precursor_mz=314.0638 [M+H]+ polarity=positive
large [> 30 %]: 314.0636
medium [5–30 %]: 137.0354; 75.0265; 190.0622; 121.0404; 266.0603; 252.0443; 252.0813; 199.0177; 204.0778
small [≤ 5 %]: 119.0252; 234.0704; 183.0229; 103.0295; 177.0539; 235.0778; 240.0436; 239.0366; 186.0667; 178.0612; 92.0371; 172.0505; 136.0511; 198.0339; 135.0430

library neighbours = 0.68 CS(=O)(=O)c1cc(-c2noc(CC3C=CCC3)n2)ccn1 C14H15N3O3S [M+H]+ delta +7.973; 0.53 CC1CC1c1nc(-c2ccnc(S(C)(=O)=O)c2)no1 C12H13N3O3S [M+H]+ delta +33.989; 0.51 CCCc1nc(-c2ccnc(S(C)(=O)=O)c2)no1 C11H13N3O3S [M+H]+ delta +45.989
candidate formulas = C11H20ClNO3S2 (-2.5 ppm), C12H15N3O3S2 (+3.3 ppm), C13H8FN7S (+6.2 ppm), C11H10F2N5O2P (+8.0 ppm), C12H9F6NO2 (+8.9 ppm); 67 CHNOPSFCl formulas within 10 ppm
formula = C12H15N3O3S2
groups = sulfone, thioether, pyridine
smiles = CSC(C)Cc1nc(-c2ccnc(S(C)(=O)=O)c2)no1
name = 2-methanesulfonyl-4-{5-[2-(methylsulfanyl)propyl]-1,2,4-oxadiazol-3-yl}pyridine
instrument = Bruker timsTOF Pro 2
collision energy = 20/40/60 eV combined
